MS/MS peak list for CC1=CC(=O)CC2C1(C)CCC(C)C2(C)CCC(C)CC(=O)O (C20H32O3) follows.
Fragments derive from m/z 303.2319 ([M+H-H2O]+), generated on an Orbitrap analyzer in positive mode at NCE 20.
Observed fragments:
(303.232 1000) <C20H31O2+>; (135.080 315) <C9H11O+>; (285.222 220) <C20H29O+>; (243.174 95) <C17H23O+>; (165.128 56) <C11H17O+>; (257.227 56) <C19H29+>; (109.101 53) <C8H13+>; (205.159 52) <C14H21O+>; (177.128 51) <C12H17O+>; (175.148 50) <C13H19+>; (247.170 47) <C16H23O2+>; (191.143 45) <C13H19O+>; (151.112 41) <C10H15O+>; (121.101 39) <C9H13+>; (201.163 36) <C15H21+>; (95.085 36) <C7H11+>; (187.148 36) <C14H19+>
